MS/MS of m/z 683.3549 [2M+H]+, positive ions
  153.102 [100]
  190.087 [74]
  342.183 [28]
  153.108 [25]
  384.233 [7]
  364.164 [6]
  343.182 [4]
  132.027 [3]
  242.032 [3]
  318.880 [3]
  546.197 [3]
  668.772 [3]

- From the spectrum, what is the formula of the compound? C19H23N3O3
- functional_groups: secondary amine, carbamate, benzene ring
- SMILES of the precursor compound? CC(NCc1noc2c1CCCC2)c1cccc(N2CCOC2=O)c1
- Instrument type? Bruker timsTOF Pro 2
- Which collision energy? 40 eV
- Collision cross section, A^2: 249.9
